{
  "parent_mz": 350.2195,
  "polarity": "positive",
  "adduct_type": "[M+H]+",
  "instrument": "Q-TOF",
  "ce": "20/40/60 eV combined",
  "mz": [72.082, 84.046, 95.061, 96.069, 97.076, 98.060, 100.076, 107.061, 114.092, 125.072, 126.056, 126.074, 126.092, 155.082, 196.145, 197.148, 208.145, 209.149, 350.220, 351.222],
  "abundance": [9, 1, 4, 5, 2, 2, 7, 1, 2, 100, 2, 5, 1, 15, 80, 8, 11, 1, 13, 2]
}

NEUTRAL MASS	349.2114
PRECURSOR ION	C17H28N5O3+
FRAGMENTS	208.145 C11H18N3O+, 196.145 C10H18N3O+, 155.082 C7H11N2O2+, 125.072 C6H9N2O+, 72.082 C4H10N+
DIAGNOSTIC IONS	100.076 = methylene-morpholinium
FORMULA	C17H27N5O3
RDBE	7
GROUPS	methoxy; secondary amine; tertiary amine; morpholine; pyrazole
SMILES	n1oc(COC)cc1CNCC1OCCN(CC)C1c1ccnn1C
